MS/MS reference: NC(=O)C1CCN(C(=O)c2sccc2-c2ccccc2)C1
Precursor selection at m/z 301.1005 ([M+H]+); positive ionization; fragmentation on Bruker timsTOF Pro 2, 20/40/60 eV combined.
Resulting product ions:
115.055 63
159.027 18
187.022 100
189.019 6
301.101 5
CCS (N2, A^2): 164.7
